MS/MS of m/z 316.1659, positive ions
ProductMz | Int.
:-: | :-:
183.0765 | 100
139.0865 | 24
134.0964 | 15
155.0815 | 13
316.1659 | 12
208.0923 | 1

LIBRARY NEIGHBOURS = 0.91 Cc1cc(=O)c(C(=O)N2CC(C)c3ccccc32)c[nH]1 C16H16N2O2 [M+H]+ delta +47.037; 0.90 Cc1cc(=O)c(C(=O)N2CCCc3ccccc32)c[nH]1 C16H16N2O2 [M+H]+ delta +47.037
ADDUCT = [M+H]+
FORMULA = C17H21N3O3
SMILES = CC1Cc2ccccc2N1C(=O)CCCN1C(=O)CN(C)C1=O
INSTRUMENT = Orbitrap ID-X
COLLISION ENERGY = 20% (normalized)
